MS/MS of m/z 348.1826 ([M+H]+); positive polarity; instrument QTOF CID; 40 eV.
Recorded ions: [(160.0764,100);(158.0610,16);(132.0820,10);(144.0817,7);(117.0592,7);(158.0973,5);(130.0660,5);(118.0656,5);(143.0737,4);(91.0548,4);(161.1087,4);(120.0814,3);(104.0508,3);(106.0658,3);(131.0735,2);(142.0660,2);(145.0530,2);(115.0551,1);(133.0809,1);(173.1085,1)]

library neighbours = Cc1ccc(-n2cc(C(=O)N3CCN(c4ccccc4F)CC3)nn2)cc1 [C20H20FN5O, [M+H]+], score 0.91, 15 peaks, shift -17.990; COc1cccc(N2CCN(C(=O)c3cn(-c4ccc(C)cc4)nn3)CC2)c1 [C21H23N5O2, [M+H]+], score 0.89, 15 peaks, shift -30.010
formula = C20H21N5O
fragments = 160.0764 C10H10NO+, 158.0610 C10H8NO+, 144.0817 C10H10N+, 132.0820 C9H10N+, 117.0592 C8H7N+
smiles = c1cc(C)ccc1-n1cc(C(=O)N2CCN(c3ccccc3)CC2)nn1
name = 1-[1-(4-methylphenyl)-1H-1,2,3-triazole-4-carbonyl]-4-phenylpiperazine
